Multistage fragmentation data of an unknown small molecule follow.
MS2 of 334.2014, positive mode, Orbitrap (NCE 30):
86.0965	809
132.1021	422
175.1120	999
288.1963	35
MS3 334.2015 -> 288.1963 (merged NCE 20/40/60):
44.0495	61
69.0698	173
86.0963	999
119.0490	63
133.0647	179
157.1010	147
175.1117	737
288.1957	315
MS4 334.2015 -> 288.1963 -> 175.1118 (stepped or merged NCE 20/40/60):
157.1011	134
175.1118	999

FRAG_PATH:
C19H28NO4+ -(CH2O2)-> C18H26NO2+ -(C6H11NO)-> C12H15O+
{"adduct": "[M+H]+", "formula": "C19H27NO4", "class": "Organic acids and derivatives > Carboxylic acids and derivatives", "smiles": "CCC(C)C(NC(=O)Cc1ccc2c(c1)CCC(C)(C)O2)C(=O)O"}
